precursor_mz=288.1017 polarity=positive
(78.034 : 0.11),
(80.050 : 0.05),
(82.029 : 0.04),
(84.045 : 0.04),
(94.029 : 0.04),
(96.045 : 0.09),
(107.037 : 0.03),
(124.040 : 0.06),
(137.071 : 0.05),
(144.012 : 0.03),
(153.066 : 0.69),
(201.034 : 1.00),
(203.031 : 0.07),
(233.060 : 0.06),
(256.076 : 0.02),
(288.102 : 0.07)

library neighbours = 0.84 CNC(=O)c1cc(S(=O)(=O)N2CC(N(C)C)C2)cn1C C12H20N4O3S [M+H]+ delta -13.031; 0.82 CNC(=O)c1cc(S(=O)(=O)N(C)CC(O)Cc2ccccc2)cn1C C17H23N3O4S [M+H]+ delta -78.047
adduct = [M+H]+
candidate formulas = C11H14F5NO2 (-0.2 ppm), C11H17N3O4S (+1.6 ppm), C14H16F3NS (-3.9 ppm); 39 CHNOPSFCl formulas within 10 ppm
formula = C11H17N3O4S
fragments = 201.034 C7H9N2O3S+; 137.071 C7H9N2O+; 84.045 C4H6NO+; 80.050 C5H6N+; 78.034 C5H4N+
groups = amide, methoxy, sulfonamide
smiles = Cn1cc(S(=O)(=O)N2CC(OC)C2)cc1C(=O)NC
instrument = Bruker timsTOF Pro 2
collision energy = 20/40/60 eV combined
ccs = 165.7
